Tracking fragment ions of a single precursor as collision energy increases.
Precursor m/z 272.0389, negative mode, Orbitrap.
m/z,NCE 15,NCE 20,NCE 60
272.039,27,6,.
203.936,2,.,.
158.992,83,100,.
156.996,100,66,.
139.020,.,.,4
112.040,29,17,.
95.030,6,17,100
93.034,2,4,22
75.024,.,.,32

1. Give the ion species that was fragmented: [M-H]-
2. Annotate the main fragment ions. 158.992 C6H4FO2S-, 112.040 C5H6NO2-, 95.030 C6H4F-, 75.024 C6H3-
3. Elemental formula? C11H12FNO4S
4. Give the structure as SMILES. O=C(O)C1CCCN1S(=O)(=O)c1ccccc1F
